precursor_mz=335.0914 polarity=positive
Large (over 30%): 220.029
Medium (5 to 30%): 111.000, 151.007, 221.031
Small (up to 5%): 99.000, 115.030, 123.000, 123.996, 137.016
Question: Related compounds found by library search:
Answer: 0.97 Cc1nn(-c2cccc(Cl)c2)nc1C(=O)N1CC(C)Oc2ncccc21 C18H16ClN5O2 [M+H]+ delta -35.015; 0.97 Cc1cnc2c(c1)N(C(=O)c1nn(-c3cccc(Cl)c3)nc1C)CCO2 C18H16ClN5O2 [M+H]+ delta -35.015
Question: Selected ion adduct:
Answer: [M+H]+
Question: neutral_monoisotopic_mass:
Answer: 334.0833
Question: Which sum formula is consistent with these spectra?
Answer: C15H15ClN4O3
Question: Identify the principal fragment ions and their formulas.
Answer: 220.029 C10H7ClN3O+, 111.000 C6H4Cl+
Question: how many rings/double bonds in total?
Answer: 10
Question: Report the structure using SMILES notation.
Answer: Cc1nn(-c2cccc(Cl)c2)nc1C(=O)N(CC(=O)O)C1CC1
Question: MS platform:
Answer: Bruker timsTOF Pro 2
Question: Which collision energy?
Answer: 20/40/60 eV combined
Question: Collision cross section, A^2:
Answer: 177.5
